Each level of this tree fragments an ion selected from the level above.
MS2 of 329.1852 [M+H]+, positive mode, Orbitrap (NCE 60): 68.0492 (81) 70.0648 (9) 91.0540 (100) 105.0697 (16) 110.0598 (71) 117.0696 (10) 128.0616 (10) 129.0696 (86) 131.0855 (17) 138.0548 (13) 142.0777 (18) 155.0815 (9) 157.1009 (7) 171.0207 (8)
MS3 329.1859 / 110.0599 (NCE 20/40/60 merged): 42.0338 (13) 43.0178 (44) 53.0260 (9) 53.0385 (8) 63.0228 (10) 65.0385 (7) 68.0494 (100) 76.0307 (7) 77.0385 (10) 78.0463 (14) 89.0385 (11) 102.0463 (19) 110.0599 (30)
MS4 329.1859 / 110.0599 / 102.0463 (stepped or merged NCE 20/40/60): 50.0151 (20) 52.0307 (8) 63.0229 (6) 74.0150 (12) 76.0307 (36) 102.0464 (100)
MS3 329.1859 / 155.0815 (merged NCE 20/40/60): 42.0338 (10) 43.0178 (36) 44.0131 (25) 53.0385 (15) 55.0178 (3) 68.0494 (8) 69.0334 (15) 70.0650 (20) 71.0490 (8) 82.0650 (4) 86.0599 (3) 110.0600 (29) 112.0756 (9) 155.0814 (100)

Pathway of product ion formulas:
C19H25N2O3+, minus C13H17NO2 gives C6H8NO+
C19H25N2O3+, minus C12H14O gives C7H11N2O2+
Q: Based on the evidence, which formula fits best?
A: C19H24N2O3
Q: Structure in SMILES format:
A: Cc1noc(C)c1CC(=O)NCC1(c2ccccc2)CCOCC1
